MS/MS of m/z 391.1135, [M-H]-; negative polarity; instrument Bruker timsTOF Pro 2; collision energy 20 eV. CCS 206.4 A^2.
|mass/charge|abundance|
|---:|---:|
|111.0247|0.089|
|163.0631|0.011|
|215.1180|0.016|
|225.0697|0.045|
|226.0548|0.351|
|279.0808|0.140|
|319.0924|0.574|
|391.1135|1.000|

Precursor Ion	C19H20FN2O4S-
Formula	C19H21FN2O4S
Smiles	CC(Oc1cccc(F)c1)C(=O)Nc1ccc(S(=O)(=O)NCC2CC2)cc1
